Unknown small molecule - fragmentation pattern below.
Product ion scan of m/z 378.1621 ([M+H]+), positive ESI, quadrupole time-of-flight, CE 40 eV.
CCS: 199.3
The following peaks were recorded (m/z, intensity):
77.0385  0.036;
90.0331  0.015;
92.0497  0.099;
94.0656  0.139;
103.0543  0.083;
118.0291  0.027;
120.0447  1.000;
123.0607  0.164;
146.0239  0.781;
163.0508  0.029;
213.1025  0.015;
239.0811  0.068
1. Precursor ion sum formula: C22H21FN3O2+
2. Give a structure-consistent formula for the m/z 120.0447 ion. C7H6NO+
3. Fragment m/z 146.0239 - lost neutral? C14H17FN2
4. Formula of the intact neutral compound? C22H20FN3O2
5. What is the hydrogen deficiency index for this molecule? 14
6. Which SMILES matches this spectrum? c1(NC(=O)Nc2ccccc2)ccc(C(=O)NCCc2cccc(F)c2)cc1
7. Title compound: N-[2-(3-fluorophenyl)ethyl]-4-[(phenylcarbamoyl)amino]benzamide
